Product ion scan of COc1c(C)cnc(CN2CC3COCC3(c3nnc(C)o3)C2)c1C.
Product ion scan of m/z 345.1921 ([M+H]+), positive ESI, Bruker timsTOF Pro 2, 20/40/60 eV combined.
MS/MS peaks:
strong (>30%): 120.0813 [C8H10N+] 150.0920 [C9H12NO+] 345.1938 [C18H25N4O3+]
medium (5-30%): 77.0394 [C6H5+] 91.0547 [C7H7+] 93.0704
weak (<5%): 165.0666 [C8H9N2O2+]
Ion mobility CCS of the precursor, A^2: 181.4
